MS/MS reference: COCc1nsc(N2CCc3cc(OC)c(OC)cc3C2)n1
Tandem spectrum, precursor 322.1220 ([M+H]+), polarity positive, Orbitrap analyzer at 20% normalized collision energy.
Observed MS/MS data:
Peak m/z, rel_int
171.0554, 0.028
191.0941, 0.478
192.1019, 0.367
250.0772, 0.414
262.1010, 0.058
290.0961, 0.165
308.1067, 0.076
322.1223, 1.000
